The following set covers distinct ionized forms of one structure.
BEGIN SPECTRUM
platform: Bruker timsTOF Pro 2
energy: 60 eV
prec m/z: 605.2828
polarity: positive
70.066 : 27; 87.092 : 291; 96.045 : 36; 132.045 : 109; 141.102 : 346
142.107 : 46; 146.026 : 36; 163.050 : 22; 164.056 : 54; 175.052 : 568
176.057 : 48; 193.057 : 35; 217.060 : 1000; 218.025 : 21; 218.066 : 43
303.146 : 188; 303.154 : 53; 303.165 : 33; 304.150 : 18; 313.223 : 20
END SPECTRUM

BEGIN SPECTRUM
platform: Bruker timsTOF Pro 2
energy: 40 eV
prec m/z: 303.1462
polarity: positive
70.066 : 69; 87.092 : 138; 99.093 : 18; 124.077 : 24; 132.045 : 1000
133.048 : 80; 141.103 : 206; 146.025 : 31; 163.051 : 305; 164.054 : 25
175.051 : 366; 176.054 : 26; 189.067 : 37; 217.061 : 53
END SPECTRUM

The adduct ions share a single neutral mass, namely 302.1378 from 605.2828 as [2M+H]+, 302.1389 from 303.1462 as [M+H]+.
1. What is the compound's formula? C15H18N4O3
2. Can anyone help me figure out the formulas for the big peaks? from the [2M+H]+ precursor, 303.146 C15H19N4O3+, 217.060 C11H9N2O3+, 175.052 C9H7N2O2+, 141.102 C7H13N2O+, 87.092 C4H11N2+
3. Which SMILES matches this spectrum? NC1CCN(C(=O)CCn2c(=O)[nH]c(=O)c3ccccc32)C1
4. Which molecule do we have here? 1-[3-(3-aminopyrrolidin-1-yl)-3-oxopropyl]-1,2,3,4-tetrahydroquinazoline-2,4-dione
